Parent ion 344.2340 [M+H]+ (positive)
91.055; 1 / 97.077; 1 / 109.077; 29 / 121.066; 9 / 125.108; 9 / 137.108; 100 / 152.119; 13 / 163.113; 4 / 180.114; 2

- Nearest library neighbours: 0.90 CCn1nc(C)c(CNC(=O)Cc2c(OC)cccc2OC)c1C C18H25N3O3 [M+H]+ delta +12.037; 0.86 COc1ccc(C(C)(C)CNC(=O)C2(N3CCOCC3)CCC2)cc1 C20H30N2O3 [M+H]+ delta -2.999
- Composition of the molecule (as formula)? C20H29N3O2
- Formula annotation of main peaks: 152.119 C8H14N3+, 137.108 C8H13N2+, 125.108 C7H13N2+, 121.066 C8H9O+, 109.077 C6H9N2+
- Groups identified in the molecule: amide, methoxy, benzene ring, pyrazole
- Assigned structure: CCn1nc(C)c(CNC(=O)C(C)(C)Cc2ccccc2OC)c1C
- Instrument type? Bruker timsTOF Pro 2
- Energy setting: 40 eV
- Collision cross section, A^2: 182.7
